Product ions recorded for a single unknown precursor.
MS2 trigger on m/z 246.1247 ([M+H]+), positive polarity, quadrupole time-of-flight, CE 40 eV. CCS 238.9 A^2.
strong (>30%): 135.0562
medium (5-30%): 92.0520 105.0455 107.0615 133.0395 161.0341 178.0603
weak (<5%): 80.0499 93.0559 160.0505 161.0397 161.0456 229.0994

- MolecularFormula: C13H15N3O2
- Enter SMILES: NC(=O)c1ccc2c(c1)[nH]c(=O)n2C1CCCC1
